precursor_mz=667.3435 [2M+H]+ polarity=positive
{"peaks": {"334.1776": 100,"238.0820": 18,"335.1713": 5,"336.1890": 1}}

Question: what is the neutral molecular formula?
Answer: C17H23N3O4
Question: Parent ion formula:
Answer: C34H47N6O8+
Question: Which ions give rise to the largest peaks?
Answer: 334.1776 C17H24N3O4+; 238.0820 C10H12N3O4+
Question: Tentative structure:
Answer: CC1CCCCC1OCCNC(=O)Cn1c(=O)oc2cccnc21
Question: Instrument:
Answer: Bruker timsTOF Pro 2
Question: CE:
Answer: 20 eV
Question: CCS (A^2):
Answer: 250.7
